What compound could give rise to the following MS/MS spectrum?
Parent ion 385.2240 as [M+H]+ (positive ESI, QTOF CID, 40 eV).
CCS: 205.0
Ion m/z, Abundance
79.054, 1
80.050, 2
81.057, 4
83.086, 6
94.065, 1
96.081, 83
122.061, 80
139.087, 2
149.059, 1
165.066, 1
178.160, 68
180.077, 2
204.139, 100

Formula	C21H28N4O3
Groups	amide, methoxy, urea, benzene ring
Smiles	COc1ccc(NC(=O)c2cc(C)n(C3CCCCC3)c2C)cc1NC(N)=O
